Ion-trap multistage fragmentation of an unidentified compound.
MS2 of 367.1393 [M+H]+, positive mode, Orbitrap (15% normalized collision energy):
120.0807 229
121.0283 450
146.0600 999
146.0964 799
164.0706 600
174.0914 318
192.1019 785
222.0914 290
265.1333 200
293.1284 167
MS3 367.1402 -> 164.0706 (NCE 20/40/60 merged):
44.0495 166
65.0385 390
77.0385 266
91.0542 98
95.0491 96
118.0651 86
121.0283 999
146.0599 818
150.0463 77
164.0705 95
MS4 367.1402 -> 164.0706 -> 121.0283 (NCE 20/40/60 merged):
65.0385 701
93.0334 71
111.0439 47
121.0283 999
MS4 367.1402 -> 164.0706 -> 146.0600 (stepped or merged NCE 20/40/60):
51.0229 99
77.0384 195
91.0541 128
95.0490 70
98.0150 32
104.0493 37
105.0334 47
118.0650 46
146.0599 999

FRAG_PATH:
C19H19N4O4+ -(C10H9N3O2)-> C9H10NO2+ -(C2H5N)-> C7H5O2+
C19H19N4O4+ -(C10H9N3O2)-> C9H10NO2+ -(H2O)-> C9H8NO+
Assigned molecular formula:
C19H18N4O4
SMILES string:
CC(C(=O)NC(Cc1ccccc1)C(=O)O)n1nnc2ccccc2c1=O
